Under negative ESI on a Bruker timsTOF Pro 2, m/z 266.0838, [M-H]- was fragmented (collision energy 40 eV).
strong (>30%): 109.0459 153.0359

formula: C13H14FNO4
fragments: 109.0459 C7H6F-
groups: carboxylic acid; amide; benzene ring; morpholine; aryl fluoride
smiles: Cc1cc(C(=O)N2CCOCC2C(=O)O)ccc1F
